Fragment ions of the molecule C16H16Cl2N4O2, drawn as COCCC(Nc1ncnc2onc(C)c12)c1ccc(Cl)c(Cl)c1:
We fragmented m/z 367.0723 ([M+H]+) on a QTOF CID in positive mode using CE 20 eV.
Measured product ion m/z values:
mz,intensity,formula
367.0728,100,C16H17Cl2N4O2+
335.0470,17,C15H13Cl2N4O+
306.0202,3,C14H10Cl2N3O+
217.0187,5,C10H11Cl2O+
195.0887,8,
187.0083,17,C9H9Cl2+
184.9928,10,C9H7Cl2+
172.9927,16,C8H7Cl2+
165.0782,3,
163.0621,4,C7H7N4O+
158.9774,10,C7H5Cl2+
151.0624,66,
Collision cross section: 183.6
